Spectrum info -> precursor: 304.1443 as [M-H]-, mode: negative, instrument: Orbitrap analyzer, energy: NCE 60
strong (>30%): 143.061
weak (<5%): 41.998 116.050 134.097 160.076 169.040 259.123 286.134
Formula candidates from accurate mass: C11H23N5O3S (-1.9 ppm), C9H17F2N9O (-2.7 ppm), C19H19N3O (-4.0 ppm); 10 CHNOPSFCl formulas within 5 ppm. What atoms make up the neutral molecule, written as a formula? C19H19N3O. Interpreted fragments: 143.061 C9H7N2-. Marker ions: 41.998 = cyanate. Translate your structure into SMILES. Cc1cc(C)c(NC(=O)c2cc3ccccc3nc2N)c(C)c1.
